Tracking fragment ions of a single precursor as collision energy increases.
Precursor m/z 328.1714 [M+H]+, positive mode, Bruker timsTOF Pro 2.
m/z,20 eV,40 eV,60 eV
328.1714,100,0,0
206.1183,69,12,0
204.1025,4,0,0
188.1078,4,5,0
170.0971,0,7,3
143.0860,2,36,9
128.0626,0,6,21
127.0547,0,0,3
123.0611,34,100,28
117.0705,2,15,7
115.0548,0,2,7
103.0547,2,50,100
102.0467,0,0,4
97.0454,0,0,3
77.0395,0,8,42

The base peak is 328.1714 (C20H23FNO2+) when the collision energy is low and 103.0547 (C8H7+) when it is high.
formula: C20H22FNO2
smiles: C1CN(C(C)c2ccccc2F)CCC1c1ccccc1C(=O)O
